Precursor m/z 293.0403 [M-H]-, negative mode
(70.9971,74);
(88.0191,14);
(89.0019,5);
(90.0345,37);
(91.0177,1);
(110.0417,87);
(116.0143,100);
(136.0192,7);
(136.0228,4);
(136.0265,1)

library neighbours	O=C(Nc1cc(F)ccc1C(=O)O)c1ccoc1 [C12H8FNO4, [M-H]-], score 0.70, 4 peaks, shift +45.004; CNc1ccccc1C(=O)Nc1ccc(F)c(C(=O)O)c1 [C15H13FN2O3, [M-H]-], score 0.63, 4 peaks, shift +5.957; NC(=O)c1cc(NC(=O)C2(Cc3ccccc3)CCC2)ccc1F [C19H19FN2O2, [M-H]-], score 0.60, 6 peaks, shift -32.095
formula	C13H11FN2O3S
precursor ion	C13H10FN2O3S-
smiles	Cc1nc(CC(=O)Nc2ccc(C(=O)O)c(F)c2)cs1
name	2-fluoro-4-[2-(2-methyl-1,3-thiazol-4-yl)acetamido]benzoic acid
instrument	Bruker timsTOF Pro 2
collision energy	60 eV
ccs	166.7
